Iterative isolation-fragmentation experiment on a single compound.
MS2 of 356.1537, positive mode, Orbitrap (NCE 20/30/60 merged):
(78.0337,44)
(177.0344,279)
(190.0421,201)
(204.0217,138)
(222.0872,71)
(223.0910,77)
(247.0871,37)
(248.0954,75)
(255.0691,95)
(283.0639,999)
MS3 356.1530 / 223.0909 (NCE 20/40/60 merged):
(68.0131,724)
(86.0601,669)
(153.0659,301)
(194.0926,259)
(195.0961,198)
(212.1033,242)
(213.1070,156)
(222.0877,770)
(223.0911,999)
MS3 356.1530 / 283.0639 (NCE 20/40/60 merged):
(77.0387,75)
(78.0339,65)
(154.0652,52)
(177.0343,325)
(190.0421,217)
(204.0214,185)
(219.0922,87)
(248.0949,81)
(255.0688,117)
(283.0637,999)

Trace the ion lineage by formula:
C20H23ClN3O+, minus C4H11N gives C16H12ClN2O+
1. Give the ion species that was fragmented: [M+H]+
2. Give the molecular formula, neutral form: C20H22ClN3O
3. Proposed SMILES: CC(C)(C)NCc1ccc(Nc2ccnc3cc(Cl)ccc23)cc1O
4. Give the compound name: N-tert-butyl isoquine
